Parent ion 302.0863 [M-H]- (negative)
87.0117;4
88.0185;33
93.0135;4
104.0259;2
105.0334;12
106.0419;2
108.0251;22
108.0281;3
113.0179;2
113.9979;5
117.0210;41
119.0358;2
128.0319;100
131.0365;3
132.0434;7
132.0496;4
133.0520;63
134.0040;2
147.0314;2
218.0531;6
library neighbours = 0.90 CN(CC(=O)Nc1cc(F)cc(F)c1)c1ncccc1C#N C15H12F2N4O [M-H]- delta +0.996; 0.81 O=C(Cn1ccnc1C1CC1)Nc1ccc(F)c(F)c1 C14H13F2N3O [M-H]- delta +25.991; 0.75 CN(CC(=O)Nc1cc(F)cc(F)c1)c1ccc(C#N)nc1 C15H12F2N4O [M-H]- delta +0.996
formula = C14H11F2N5O
precursor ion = C14H10F2N5O-
fragments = 133.0520 C6H5N4-, 131.0365 C6H3N4-, 128.0319 C6H4F2N-, 117.0210 C5HN4-, 108.0251 C6H3FN-, 93.0135 C6H2F-, 88.0185 C6H2N-
smiles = CN(CC(=O)Nc1cc(F)cc(F)c1)c1nccnc1C#N
name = 2-[(3-cyanopyrazin-2-yl)(methyl)amino]-N-(3,5-difluorophenyl)acetamide
instrument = Bruker timsTOF Pro 2
collision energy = 60 eV
ccs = 166.7
